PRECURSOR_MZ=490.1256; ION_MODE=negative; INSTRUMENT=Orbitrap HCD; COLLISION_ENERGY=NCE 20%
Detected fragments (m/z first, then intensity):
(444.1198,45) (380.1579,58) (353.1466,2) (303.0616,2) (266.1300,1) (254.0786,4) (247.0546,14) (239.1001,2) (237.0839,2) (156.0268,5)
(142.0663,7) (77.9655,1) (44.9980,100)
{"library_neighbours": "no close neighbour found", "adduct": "[M+HCOO]-", "formula": "C22H21F2N3O3S", "fragments": "444.1198 C22H20F2N3O3S-, 380.1579 C22H20F2N3O-, 247.0546 C12H11N2O2S-, 156.0268 C7H4F2NO-, 142.0663 C10H8N-", "neutral_losses": "CH2O2 (formic acid from the adduct) to 444.1198", "smiles": "CC1=C(c2ccccc2)S(=O)(=O)N=C1N1CCCN(C(=O)c2cc(F)cc(F)c2)CC1", "name": "(3,5-DIFLUOROPHENYL)[4-(4-METHYL-1,1-DIOXIDO-5-PHENYL-3-ISOTHIAZOLYL)-1,4-DIAZEPAN-1-YL]METHANONE"}
